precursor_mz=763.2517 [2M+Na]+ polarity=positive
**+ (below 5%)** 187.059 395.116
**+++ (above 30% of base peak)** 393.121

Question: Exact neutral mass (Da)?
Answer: 370.1309
Question: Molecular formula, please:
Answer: C18H19ClN6O
Question: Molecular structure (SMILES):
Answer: C(NC(=O)N1CCn2c(cc3c(Cl)cccc32)C1)c1cn(CC=C)nn1
Question: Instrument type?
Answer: Bruker timsTOF Pro 2
Question: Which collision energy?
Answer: 40 eV
Question: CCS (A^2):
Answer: 249.7
